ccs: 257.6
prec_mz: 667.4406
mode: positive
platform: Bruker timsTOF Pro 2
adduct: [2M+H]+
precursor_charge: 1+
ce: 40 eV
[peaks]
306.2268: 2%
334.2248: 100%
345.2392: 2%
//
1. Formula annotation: C17H27N5O2
2. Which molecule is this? 4-{6-[3-(hydroxymethyl)-3-(propan-2-yl)pyrrolidin-1-yl]pyrimidin-4-yl}-1-methylpiperazin-2-one
3. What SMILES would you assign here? CC(C)C1(CO)CCN(c2cc(N3CCN(C)C(=O)C3)ncn2)C1
